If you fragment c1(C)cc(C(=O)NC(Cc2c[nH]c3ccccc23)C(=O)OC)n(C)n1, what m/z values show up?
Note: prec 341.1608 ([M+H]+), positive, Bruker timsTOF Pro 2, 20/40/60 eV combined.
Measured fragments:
strong (>30%): 123.056 [C6H7N2O+] 341.162 [C18H21N4O3+] 281.140 [C16H17N4O+]
medium (5-30%): 130.065 [C9H8N+] 202.087 [C12H12NO2+] 97.076 [C5H9N2+] 185.071 [C11H9N2O+] 167.061 [C11H7N2+] 264.113 [C16H14N3O+] 160.076 [C10H10NO+] 81.045 [C4H5N2+] 96.068 [C5H8N2+] 164.083 [C8H10N3O+] 170.060 [C11H8NO+]
weak (<5%): 157.076 [C10H9N2+] 210.088 [C9H12N3O3+] 252.113 [C15H14N3O+]
CCS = 179.4
